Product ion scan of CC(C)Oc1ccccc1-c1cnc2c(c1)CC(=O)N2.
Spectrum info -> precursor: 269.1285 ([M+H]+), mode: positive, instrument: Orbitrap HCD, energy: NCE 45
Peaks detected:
95.060 34
133.052 30
146.060 34
154.065 232 C11H8N+
157.065 24
171.092 64 C11H11N2+
172.076 22
181.076 23 C12H9N2+
182.060 317 C12H8NO+
197.071 58 C12H9N2O+
198.078 20 C12H10N2O+
199.087 999 C12H11N2O+
225.066 423 C13H9N2O2+
226.074 200 C13H10N2O2+
227.082 573 C13H11N2O2+
269.128 35 C16H17N2O2+
